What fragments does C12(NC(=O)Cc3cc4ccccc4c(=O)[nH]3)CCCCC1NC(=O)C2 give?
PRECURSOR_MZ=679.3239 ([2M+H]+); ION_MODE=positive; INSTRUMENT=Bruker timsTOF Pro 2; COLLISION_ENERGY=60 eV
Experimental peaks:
138.0924 (100), 155.1193 (8), 158.0594 (36), 186.0554 (32), 203.0827 (72), 340.1654 (31)
